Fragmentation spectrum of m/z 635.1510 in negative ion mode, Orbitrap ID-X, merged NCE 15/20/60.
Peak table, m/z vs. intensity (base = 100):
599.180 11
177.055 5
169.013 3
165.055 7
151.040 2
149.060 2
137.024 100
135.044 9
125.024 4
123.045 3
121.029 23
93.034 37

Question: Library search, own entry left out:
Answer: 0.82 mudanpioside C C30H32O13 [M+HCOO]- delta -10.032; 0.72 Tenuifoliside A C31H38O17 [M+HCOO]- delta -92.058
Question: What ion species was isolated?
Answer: [M+Cl]-
Question: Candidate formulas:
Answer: C19H31ClF6N8O3S (-2.8 ppm), C30H32O13 (-4.5 ppm), C40H31Cl2F (+4.9 ppm); 420 CHNOPSFCl formulas within 5 ppm
Question: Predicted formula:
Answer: C30H32O13
Question: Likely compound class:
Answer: Lipids and lipid-like molecules / Prenol lipids
Question: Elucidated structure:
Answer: CC12CC3(O)OC(O1)C1(COC(=O)c4ccc(O)cc4)C3CC21OC1OC(COC(=O)c2ccccc2)C(O)C(O)C1O
Question: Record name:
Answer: Benzoyloxypaeoniflorin
